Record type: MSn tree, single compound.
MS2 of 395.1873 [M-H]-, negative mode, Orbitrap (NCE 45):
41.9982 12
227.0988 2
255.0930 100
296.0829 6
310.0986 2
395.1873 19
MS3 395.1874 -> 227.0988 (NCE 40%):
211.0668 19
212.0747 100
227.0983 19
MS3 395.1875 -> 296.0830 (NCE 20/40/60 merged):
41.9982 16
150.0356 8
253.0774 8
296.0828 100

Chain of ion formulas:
C22H24FN4O2- -(C8H12N2O2)-> C14H12FN2-
Q: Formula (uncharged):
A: C22H25FN4O2
Q: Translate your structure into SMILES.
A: Cc1[nH]c(C=C2C(=O)Nc3ccc(F)cc32)c(C)c1C(=O)NCCN1CCCC1
Q: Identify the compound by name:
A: Toceranib
